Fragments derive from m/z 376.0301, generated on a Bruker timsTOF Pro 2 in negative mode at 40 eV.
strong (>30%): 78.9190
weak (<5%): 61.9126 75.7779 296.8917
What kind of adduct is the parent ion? [M-H]-. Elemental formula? C16H16BrN3O3. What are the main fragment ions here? 78.9190 Br-. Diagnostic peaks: 78.9190 = bromide. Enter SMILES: Cn1cc(C(=O)N2CC(C(=O)O)C(c3ccc(Br)cc3)C2)cn1.
